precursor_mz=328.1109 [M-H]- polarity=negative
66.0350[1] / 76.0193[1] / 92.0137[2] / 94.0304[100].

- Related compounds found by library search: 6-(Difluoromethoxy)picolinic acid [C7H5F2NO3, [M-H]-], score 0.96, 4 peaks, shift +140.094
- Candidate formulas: C10H16FN9OS (-0.2 ppm), C17H16FN3O3 (+1.8 ppm), C12H19N5O4S (+7.3 ppm); 55 CHNOPSFCl formulas within 10 ppm
- Proposed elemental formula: C17H16FN3O3
- Which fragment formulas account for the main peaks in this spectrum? 94.0304 C5H4NO-
- Please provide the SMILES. O=C(NC1CCN(Cc2ccc(F)cc2)C1=O)c1cccc(=O)[nH]1
- Instrument: Bruker timsTOF Pro 2
- Collision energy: 60 eV
- Collision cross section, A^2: 176.1
